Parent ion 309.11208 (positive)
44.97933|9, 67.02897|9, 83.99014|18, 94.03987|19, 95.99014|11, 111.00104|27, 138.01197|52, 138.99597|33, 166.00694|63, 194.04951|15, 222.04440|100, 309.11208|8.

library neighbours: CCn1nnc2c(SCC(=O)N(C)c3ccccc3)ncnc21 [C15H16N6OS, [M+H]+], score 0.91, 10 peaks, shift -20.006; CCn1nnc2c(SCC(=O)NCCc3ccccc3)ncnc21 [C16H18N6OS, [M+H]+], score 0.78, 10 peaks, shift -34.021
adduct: [M+H]+
formula: C12H16N6O2S
fragments: 222.04440 C8H8N5OS+, 194.04951 C7H8N5S+, 83.99014 C3H2NS+
smiles: CCn1nnc2c(SCC(=O)N3CCOCC3)ncnc21
instrument: Orbitrap ID-X, MSn scans merged into one pseudo-MS2
collision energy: merged NCE 15/20/40/60
